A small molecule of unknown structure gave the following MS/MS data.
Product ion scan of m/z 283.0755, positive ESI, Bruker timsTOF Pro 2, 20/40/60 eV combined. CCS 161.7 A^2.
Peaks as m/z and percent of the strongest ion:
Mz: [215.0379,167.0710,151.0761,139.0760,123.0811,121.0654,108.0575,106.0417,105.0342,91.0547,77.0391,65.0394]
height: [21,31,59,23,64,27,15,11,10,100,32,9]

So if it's [M+H]+, the molecule itself is 283.0755 - 1.0073 = 282.0682 Da.
Tolerance 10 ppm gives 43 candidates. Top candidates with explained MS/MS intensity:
C11H12FN4O2P +0.1 ppm, 100%
C10H8F2N6O2 +1.9 ppm, 100%
C12H14N2O4S +2.8 ppm, 100%
C10H19O5PS -3.0 ppm, 97%
Both C12H14N2O4S and C10H8F2N6O2 account for the product ions equally. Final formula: C12H14N2O4S (+2.8 ppm, RDBE 7).
Proposed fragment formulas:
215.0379 C9H11O4S+, loss of C3H4N2
151.0761 C9H11O2+, loss of C3H4N2O2S
139.0760 C8H11O2+, loss of C4H4N2O2S
123.0811 C8H11O+, loss of C4H4N2O3S
121.0654 C8H9O+, loss of C4H6N2O3S
108.0575 C7H8O+, loss of C5H7N2O3S
106.0417 C7H6O+, loss of C5H9N2O3S
91.0547 C7H7+, loss of C5H8N2O4S
77.0391 C6H5+, loss of C6H10N2O4S; phenyl
Bond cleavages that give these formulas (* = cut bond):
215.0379 *S(=O)(=O)c1cc(OC)c(C)cc1OC
151.0761 *c1cc(OC)c(C)cc1OC
All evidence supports C12H14N2O4S with the connectivity COc1cc(S(=O)(=O)n2ccnc2)c(OC)cc1C.
